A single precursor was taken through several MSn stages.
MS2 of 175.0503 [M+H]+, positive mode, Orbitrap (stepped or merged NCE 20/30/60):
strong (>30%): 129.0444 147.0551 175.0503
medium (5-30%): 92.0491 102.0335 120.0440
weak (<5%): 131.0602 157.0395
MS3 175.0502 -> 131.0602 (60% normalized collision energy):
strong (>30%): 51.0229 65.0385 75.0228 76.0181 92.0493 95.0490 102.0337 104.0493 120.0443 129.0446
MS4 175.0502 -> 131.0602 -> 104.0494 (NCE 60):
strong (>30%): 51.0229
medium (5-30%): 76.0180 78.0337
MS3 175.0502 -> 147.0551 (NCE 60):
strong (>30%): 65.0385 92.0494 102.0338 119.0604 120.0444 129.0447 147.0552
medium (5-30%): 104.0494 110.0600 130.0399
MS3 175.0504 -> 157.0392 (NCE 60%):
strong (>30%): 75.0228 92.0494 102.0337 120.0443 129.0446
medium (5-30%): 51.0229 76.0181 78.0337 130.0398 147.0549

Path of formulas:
C9H7N2O2+ -(CO2)-> C8H7N2+ -(CHN)-> C7H6N+
C9H7N2O2+ -(CO)-> C8H7N2O+
C9H7N2O2+ -(H2O)-> C9H5N2O+
Formula: C9H6N2O2. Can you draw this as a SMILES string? O=C(O)c1ccc2cccnc2n1.
